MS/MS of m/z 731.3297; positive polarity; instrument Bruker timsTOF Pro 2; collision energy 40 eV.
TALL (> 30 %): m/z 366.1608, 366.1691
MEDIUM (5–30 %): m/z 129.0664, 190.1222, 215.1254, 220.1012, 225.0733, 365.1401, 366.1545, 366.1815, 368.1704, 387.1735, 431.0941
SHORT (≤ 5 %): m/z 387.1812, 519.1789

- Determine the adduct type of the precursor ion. [2M+H]+
- Neutral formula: C22H23NO4
- Assigned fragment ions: 366.1691 C22H24NO4+, 190.1222 C12H16NO+
- RDBE: 12
- SMILES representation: O=C(O)c1ccc(CCC(=O)N2CCOC3(CCc4ccccc43)C2)cc1
